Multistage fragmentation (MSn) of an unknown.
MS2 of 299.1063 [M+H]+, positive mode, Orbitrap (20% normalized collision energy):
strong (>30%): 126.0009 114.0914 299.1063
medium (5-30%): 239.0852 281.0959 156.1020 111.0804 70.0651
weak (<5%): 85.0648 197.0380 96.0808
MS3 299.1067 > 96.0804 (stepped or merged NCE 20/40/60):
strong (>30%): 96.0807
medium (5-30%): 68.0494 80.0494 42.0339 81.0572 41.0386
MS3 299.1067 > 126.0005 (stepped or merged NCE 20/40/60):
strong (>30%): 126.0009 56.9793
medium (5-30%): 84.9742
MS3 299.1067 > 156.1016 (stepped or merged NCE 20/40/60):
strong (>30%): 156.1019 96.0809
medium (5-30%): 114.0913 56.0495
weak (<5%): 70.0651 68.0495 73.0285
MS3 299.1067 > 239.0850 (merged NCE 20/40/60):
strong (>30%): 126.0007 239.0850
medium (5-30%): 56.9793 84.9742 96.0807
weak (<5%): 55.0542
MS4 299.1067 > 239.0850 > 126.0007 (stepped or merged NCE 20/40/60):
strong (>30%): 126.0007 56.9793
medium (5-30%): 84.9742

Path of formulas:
C13H19N2O4S+ -(C7H9NO4S)-> C6H10N+
C13H19N2O4S+ -(C8H15NO3)-> C5H4NOS+
C13H19N2O4S+ -(C5H5NO2S)-> C8H14NO2+
C13H19N2O4S+ -(C2H4O2)-> C11H15N2O2S+ -(C6H11NO)-> C5H4NOS+
formula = C13H18N2O4S
smiles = Cc1nscc1C(=O)N(CCC(=O)O)CC1CCCO1
